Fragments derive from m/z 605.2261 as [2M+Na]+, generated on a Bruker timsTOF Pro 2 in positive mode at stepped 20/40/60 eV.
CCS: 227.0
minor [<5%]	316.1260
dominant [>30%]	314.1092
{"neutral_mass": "291.1195", "formula": "C12H16F3N3O2", "precursor_ion": "C24H32F6N6NaO4+"}
